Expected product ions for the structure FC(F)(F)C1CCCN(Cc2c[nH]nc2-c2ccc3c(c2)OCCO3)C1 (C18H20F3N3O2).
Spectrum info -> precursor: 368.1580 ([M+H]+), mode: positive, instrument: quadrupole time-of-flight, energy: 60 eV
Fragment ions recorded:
104.0501(19); 107.0133(15); 115.0550(14); 116.0506(22); 131.0611(50); 132.0451(40); 141.0456(8); 159.0565(100); 160.0409(9); 161.0605(15);
162.0561(10); 172.0396(10); 187.0528(15); 188.0716(57); 198.0562(25); 215.0820(57)
